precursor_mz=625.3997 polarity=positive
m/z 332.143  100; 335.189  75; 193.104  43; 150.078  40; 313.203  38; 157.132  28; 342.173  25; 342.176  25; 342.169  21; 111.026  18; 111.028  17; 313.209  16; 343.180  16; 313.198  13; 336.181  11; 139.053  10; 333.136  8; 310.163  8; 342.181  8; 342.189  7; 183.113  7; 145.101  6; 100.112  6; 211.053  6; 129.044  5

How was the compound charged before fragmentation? [2M+H]+. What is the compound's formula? C18H24N4O. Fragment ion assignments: 313.203 C18H25N4O+, 157.132 C8H17N2O+, 145.101 C11H13+. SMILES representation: CN(Cc1cnn(C)c1)C(=O)NC1CCCCc2ccccc21. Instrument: Bruker timsTOF Pro 2. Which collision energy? 40 eV. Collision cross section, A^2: 250.2.
